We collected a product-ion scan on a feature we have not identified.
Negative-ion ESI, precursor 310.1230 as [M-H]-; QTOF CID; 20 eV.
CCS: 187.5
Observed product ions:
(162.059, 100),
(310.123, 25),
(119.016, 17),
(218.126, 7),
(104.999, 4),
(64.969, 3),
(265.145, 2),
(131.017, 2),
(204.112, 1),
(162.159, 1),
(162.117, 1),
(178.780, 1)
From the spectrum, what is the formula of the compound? C14H21N3O3S. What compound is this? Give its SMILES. Cc1ccc(NC(=O)CC2CS(=O)(=O)CCN2C)c(C)n1. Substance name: N-(2,6-dimethylpyridin-3-yl)-2-(4-methyl-1,1-dioxo-1lambda6-thiomorpholin-3-yl)acetamide.
